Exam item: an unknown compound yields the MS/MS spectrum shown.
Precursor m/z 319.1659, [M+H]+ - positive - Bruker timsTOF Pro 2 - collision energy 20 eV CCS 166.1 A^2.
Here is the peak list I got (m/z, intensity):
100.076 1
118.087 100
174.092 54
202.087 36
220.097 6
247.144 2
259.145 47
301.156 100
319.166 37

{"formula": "C17H22N2O4", "smiles": "CCN(CCC(=O)O)C(=O)Cc1ccc(N2CCCC2=O)cc1"}
